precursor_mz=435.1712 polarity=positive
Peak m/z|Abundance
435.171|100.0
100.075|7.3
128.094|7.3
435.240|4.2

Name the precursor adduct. [M+H]+
What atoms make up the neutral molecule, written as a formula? C23H25F3N2OS
Fragmentation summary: 128.094 C6H12N2O+; 100.075 C5H10NO+
Is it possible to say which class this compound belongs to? Benzothiopyrans / 1-benzothiopyrans
Which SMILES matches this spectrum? OCCN1CCN(CCC=C2c3ccccc3Sc3ccc(C(F)(F)F)cc32)CC1
Exam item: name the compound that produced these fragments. Flupenthixol
Instrument: Orbitrap ID-X
Energy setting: NCE 20
